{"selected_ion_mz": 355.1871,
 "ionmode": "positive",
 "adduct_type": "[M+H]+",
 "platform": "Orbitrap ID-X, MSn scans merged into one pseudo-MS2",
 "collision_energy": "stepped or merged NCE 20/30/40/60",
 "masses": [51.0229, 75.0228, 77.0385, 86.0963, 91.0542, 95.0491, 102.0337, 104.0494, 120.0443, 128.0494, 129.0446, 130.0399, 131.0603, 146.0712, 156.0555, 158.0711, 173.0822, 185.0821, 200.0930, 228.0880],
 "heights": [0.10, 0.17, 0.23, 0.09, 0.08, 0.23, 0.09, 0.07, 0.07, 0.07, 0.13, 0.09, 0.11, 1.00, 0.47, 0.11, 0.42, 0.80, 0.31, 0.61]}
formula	C18H22N6O2
name	N-[(1S)-3-methyl-1-{3-[(4-phenyl-4H-1,2,4-triazol-3-yl)methyl]-1,2,4-oxadiazol-5-yl}butyl]acetamide
smiles	C(C)(=O)NC(CC(C)C)c1nc(Cc2nncn2-c2ccccc2)no1
